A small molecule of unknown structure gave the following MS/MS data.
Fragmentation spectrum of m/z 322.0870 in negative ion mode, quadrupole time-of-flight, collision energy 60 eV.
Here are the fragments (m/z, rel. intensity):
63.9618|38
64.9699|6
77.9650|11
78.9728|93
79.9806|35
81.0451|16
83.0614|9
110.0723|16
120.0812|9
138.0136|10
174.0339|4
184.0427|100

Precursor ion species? [M-H]-. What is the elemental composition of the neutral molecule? C14H17N3O4S. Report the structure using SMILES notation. CCc1ccc(C(=O)O)cc1S(=O)(=O)NCc1cnn(C)c1.
